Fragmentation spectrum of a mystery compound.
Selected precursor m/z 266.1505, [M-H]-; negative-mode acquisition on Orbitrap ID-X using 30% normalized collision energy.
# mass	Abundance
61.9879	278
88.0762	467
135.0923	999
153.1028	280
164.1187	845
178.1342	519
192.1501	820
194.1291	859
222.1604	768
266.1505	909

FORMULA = C13H21N3O3
SMILES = CCN(CCO)c1cc(C(C)(C)C)nc(C(=O)O)n1
